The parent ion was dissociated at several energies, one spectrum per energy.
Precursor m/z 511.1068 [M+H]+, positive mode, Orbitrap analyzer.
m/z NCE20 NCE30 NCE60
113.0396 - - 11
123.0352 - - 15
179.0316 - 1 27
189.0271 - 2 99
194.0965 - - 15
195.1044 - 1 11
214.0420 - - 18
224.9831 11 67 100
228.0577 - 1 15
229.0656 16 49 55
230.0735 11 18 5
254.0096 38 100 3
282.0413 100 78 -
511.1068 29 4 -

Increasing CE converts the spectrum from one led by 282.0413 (C10H11F3NO3S+) to one led by 224.9831 (C7H4F3O3S+).
From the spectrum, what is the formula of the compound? C24H22ClF3N2O3S
Putative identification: RTC-5
Identify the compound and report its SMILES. O=S(=O)(NCCCN1c2ccccc2CCc2ccc(Cl)cc21)c1ccc(OC(F)(F)F)cc1
